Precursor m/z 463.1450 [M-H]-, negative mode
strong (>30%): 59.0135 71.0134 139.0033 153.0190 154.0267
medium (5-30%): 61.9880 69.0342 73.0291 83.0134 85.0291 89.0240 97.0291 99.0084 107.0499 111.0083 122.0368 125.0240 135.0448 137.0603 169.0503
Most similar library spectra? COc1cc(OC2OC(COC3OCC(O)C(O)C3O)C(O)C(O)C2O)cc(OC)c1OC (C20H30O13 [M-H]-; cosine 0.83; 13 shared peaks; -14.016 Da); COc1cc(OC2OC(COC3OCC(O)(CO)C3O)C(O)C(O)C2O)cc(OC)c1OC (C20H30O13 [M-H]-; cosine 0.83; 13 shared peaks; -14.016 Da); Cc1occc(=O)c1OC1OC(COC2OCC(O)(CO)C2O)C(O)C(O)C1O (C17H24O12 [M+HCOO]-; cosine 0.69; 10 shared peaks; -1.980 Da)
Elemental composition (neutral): C19H28O13
Ion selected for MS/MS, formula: C19H27O13-
Annotate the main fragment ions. 154.0267 C7H6O4-; 153.0190 C7H5O4-; 139.0033 C6H3O4-; 71.0134 C3H3O2-; 59.0135 C2H3O2-
What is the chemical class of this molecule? Carbohydrates and carbohydrate conjugates
What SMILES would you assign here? COc1cc(OC2OC(COC3OCC(O)(CO)C3O)C(O)C(O)C2O)cc(OC)c1O
Instrument: Orbitrap ID-X
CE: NCE 60%
